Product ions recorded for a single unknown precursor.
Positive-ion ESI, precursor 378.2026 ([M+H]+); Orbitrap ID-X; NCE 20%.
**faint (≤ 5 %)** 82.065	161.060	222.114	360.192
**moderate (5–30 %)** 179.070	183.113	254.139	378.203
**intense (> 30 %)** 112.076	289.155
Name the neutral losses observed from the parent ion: H2O (water) to 360.192
State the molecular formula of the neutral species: C19H27N3O5
Resolved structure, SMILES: c1c(C(=O)O)ccc(CCNC(=O)C2CCN(C(=O)N(C)C)CC2)c1OC
